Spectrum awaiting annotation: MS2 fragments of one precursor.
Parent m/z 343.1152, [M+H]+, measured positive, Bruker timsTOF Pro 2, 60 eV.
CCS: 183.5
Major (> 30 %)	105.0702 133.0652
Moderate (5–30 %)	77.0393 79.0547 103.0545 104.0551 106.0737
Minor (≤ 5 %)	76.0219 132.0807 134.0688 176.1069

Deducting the [M+H]+ adduct from the precursor gives 343.1152 - 1.0073 = 342.1079 Da.
formula_candidates=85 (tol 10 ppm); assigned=C15H22N2O3S2; error=+2.2 ppm; rdbe=6
The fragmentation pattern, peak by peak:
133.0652 C9H9O+, loss of C6H14N2O2S2
105.0702 C8H9+, loss of C7H14N2O3S2
103.0545 C8H7+, loss of C7H16N2O3S2
77.0393 C6H5+, loss of C9H18N2O3S2; phenyl
Fragment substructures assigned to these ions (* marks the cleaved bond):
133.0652 *C(=O)c1cc(C)cc(C)c1
105.0702 *c1cc(C)cc(C)c1
103.0545 *c1cc(C)cc(C)c1
Record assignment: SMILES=Cc1cc(C)cc(C(=O)NCCS(=O)(=O)N2CCSCC2)c1; formula=C15H22N2O3S2
